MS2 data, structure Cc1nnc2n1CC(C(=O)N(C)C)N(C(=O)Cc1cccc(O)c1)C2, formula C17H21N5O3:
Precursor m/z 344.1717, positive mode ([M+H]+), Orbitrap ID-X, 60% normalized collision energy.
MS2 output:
- 202.097 | 59
- 176.071 | 37
- 165.077 | 37
- 148.075 | 30
- 137.082 | 957
- 127.086 | 65
- 114.066 | 849
- 110.071 | 105
- 107.049 | 999
- 96.055 | 259
- 95.049 | 47
- 86.084 | 35
- 84.055 | 34
- 79.054 | 47
- 72.044 | 380
- 68.049 | 31
- 58.065 | 344
- 55.029 | 53
- 46.065 | 83
- 42.034 | 156
